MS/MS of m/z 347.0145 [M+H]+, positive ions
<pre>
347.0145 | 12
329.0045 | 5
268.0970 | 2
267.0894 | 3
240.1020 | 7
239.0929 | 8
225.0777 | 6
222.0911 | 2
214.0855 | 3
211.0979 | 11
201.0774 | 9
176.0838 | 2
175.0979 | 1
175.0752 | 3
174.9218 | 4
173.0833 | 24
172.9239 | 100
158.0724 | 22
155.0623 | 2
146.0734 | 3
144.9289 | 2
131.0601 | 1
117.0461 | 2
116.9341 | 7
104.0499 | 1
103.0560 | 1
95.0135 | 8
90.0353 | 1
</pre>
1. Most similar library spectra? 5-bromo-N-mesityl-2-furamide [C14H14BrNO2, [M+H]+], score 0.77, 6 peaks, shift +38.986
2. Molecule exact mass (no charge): 346.0065
3. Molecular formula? C14H11BrN4O2
4. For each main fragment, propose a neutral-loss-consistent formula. 211.0979 C12H11N4+; 201.0774 C10H9N4O+; 173.0833 C9H9N4+; 172.9239 C5H2BrO2+; 158.0724 C9H8N3+
5. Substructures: amide, benzene ring, furan, aryl bromide
6. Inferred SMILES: o1c(Br)ccc1C(=O)Nc1cccc(-c2ncn(C)n2)c1
7. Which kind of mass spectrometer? Bruker timsTOF Pro 2
8. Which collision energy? 40 eV
9. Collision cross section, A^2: 180.0
